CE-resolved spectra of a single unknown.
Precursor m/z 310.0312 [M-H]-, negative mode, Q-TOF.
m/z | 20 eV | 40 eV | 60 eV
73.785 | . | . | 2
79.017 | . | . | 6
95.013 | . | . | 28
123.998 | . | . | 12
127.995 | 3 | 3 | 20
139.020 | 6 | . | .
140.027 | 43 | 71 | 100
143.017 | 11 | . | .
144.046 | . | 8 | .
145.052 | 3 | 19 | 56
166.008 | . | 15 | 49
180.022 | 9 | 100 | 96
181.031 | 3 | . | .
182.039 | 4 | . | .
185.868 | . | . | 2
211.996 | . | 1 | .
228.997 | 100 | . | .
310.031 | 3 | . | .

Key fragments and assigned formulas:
180.022 C9H7ClNO-; 166.008 C8H5ClNO-; 145.052 C9H7NO-; 143.017 C6H7O2S-; 140.027 C7H7ClN-
Molecular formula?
C14H14ClNO3S
Connectivity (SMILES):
c1(S(=O)CC(=O)Nc2ccc(Cl)cc2C)ccoc1C
Assigned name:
N-(4-chloro-2-methylphenyl)-2-[(2-methylfuran-3-yl)sulfinyl]acetamide
